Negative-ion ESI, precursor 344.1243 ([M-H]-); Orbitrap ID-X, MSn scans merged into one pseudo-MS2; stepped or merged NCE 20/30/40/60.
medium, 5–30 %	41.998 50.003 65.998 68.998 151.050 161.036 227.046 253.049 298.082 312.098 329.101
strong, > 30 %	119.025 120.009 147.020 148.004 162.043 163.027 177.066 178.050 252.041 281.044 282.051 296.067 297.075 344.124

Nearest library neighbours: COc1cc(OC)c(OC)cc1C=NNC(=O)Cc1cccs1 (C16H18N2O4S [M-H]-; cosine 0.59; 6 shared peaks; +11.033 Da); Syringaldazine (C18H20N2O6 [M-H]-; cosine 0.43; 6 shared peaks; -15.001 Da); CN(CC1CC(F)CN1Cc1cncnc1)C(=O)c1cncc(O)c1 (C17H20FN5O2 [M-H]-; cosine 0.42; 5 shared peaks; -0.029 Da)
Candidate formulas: C11H20N7O4P (+0.4 ppm), C12H19F4N3O4 (+1.2 ppm), C17H19N3O5 (-2.6 ppm); 30 CHNOPSFCl formulas within 5 ppm
Molecular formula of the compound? C17H19N3O5
Fragment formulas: 312.098 C16H14N3O4-, 296.067 C15H10N3O4-, 178.050 C9H8NO3-, 177.066 C9H9N2O2-, 162.043 C8H6N2O2-, 147.020 C7H3N2O2-, 120.009 C6H2NO2-, 119.025 C6H3N2O-
Notable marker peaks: 41.998 = cyanate
Write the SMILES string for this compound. COc1cc(OC)c(OC)cc1C=NNC(=O)c1ccc(=O)n(C)c1
